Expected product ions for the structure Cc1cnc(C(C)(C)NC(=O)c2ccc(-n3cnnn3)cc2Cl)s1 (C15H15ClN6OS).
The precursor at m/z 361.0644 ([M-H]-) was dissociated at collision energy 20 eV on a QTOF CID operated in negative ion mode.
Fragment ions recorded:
strong (>30%): 115.0308 151.0066 179.0122 361.0641
medium (5-30%): 98.0081 150.0002 234.0441 333.0580
weak (<5%): 194.0134
CCS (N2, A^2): 186.5
